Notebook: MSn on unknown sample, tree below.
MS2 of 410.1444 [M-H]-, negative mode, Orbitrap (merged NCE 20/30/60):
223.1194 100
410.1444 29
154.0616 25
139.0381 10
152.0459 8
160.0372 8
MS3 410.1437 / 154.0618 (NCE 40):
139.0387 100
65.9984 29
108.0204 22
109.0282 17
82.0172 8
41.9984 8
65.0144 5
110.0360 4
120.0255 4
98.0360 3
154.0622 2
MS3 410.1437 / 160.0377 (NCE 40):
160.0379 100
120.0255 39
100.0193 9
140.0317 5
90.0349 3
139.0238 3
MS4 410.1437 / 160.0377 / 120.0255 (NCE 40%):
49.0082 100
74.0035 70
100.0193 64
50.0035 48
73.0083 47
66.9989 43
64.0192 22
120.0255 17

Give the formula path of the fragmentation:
C18H19F3N5O3-, minus C12H11F3N2O gives C6H8N3O2-
C18H19F3N5O3-, minus C11H14N4O3 gives C7H5F3N-, minus F2H2 gives C7H3FN-
1. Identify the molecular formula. C18H20F3N5O3
2. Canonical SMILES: c1(OC)nc(OC)cc(N2CCN(C(=O)Nc3cccc(C(F)(F)F)c3)CC2)n1
